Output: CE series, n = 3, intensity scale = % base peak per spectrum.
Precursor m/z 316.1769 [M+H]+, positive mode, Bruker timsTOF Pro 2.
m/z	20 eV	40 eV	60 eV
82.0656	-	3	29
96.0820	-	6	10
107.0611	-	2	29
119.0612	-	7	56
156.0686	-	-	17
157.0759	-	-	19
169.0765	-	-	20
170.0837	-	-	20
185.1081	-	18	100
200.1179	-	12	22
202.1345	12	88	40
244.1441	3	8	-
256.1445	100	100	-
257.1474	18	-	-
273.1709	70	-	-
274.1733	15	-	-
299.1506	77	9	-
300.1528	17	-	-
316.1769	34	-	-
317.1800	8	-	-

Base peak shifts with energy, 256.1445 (C15H18N3O+) first, then 185.1081 (C12H13N2+) at the top of the ramp.
1. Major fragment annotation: 299.1506 C16H19N4O2+; 273.1709 C15H21N4O+; 256.1445 C15H18N3O+; 202.1345 C12H16N3+; 200.1179 C12H14N3+; 185.1081 C12H13N2+; 170.0837 C11H10N2+; 169.0765 C11H9N2+
2. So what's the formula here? C16H21N5O2
3. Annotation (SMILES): C1CC(c2nc3ccccc3[nH]2)CCN1C(=O)CCNC(N)=O
